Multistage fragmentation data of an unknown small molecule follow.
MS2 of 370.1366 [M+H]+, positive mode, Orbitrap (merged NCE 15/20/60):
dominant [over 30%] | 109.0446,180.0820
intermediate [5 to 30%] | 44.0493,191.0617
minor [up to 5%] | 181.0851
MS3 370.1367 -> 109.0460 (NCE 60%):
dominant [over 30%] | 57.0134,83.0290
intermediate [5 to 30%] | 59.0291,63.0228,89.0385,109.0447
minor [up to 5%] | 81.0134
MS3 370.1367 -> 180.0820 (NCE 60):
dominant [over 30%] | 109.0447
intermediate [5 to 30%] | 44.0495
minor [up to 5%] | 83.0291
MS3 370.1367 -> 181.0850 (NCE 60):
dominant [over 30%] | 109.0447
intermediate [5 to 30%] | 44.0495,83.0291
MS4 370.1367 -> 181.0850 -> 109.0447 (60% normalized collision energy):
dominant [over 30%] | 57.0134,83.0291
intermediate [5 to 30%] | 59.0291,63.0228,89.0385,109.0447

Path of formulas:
C20H18F2N3O2+ -(C10H7FN2O)-> C10H11FNO+
C20H18F2N3O2+ -(C12H7F2)-> C8H11N3O2+
1. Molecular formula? C20H17F2N3O2
2. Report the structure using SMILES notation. O=C(Cc1ccc(F)cc1)NCCOc1ccc(-c2ccc(F)cc2)nn1
